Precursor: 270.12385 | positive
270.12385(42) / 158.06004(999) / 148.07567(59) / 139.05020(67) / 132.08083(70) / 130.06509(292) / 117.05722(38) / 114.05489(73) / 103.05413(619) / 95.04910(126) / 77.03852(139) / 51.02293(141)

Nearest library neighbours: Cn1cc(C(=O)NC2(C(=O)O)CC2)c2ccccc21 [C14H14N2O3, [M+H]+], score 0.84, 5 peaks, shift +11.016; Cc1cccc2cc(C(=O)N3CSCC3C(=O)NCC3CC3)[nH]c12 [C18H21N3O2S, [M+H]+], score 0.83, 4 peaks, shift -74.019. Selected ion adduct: [M+H]+. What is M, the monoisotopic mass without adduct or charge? 269.1164. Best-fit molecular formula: C15H15N3O2. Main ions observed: 158.06004 C10H8NO+, 139.05020 C6H7N2O2+, 132.08083 C9H10N+, 130.06509 C9H8N+, 77.03852 C6H5+. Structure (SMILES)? c1c(CNC(=O)c2cc3cc(C)ccc3[nH]2)noc1C. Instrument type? Orbitrap ID-X, MSn scans merged into one pseudo-MS2. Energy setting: merged NCE 15/20/40/60.
